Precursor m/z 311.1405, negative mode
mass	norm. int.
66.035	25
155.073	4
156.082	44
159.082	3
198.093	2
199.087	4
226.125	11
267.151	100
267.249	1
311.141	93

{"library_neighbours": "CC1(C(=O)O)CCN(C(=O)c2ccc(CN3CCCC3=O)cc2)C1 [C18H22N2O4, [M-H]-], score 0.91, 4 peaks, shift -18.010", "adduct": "[M-H]-", "neutral_mass": "312.1474", "formula": "C18H20N2O3", "smiles": "CC(NC(=O)c1ccc(Cn2cccc2)cc1)(C(=O)O)C1CC1", "name": "2-cyclopropyl-2-({4-[(1H-pyrrol-1-yl)methyl]phenyl}formamido)propanoic acid", "instrument": "Bruker timsTOF Pro 2", "collision_energy": "20/40/60 eV combined", "ccs": "186.2"}
